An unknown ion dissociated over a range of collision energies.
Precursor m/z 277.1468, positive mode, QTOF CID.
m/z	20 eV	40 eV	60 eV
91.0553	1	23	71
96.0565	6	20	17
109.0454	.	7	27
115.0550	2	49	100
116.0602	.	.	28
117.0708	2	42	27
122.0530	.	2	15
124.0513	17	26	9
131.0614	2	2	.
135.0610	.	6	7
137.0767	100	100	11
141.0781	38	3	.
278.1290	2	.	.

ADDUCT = [M+H]+
FRAGMENTS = 141.0781 C5H9N4O+, 137.0767 C9H10F+, 124.0513 C5H6N3O+, 122.0530 C8H7F+, 109.0454 C7H6F+
FORMULA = C14H17FN4O
SMILES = Cc1n[nH]c(CC(=O)NC(C)c2ccc(F)c(C)c2)n1
NAME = N-[(1R)-1-(4-fluoro-3-methylphenyl)ethyl]-2-(3-methyl-1H-1,2,4-triazol-5-yl)acetamide
